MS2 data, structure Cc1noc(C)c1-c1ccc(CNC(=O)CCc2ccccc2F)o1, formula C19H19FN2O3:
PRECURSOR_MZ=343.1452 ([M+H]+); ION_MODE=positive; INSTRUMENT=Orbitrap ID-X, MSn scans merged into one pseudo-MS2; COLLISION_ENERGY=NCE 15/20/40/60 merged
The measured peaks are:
MID-SIZE PEAKS (5-30%) | 133.052, 65.038 [C5H5+], 77.038 [C6H5+], 79.054 [C6H7+], 104.049 [C7H6N+]
BIG PEAKS (30-100%) | 176.071, 134.060, 193.097
